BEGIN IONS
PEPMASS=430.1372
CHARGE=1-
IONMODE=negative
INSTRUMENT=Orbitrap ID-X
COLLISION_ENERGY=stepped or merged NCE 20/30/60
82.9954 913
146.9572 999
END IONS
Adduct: [M-H]-
Formula: C20H25N5O2S2
Fragments: 82.9954 C4H3S-
Class: Organoheterocyclic compounds / Pyridines and derivatives
Name: (Chimeric precursor selection)
Smiles: O=S(=O)(c1cccs1)N1CCCC2(C1)Nc1cccnc1N=C2NC1CCCC1
